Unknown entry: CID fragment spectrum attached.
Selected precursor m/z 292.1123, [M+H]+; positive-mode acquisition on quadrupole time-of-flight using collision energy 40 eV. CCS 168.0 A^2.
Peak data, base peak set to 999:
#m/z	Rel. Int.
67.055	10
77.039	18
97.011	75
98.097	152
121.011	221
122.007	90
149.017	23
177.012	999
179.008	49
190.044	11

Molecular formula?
C14H17N3O2S
Translate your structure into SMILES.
CN(C(=O)c1cc(-c2cccs2)n[nH]1)C1CCCC1O
